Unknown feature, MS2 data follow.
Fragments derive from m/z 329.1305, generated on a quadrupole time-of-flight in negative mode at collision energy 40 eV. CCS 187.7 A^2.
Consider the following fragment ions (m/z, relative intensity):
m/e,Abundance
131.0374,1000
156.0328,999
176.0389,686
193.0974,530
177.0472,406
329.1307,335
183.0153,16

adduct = [M-H]-
formula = C18H19FN2O3
name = rac-(1R,2S)-N-[5-(2-fluorophenyl)-1,2-oxazol-3-yl]-2-(oxan-4-yl)cyclopropane-1-carboxamide
smiles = O=C(Nc1cc(-c2ccccc2F)on1)C1CC1C1CCOCC1
